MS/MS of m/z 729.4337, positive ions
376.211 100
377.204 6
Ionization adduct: [2M+Na]+. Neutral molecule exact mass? 353.2216. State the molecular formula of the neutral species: C20H27N5O. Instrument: Bruker timsTOF Pro 2. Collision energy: 40 eV. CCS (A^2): 288.4.
